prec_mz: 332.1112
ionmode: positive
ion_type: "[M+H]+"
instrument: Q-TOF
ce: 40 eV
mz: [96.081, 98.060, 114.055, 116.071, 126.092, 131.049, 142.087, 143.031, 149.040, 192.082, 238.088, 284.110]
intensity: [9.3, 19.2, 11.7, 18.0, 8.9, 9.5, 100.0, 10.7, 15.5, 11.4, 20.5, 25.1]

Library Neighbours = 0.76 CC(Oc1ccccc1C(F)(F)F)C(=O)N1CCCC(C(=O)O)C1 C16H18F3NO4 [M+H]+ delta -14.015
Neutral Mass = 331.1031
Formula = C15H16F3NO4
Smiles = CC(Oc1ccccc1C(F)(F)F)C(=O)N1CCC(C(=O)O)C1
